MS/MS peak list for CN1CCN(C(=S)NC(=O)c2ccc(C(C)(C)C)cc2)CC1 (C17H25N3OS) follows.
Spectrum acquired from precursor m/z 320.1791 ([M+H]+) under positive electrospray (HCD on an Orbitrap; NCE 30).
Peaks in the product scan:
s (30-100%): 101.1070
m (5-30%): 143.0636 161.0961
w (0-5%): 220.0797
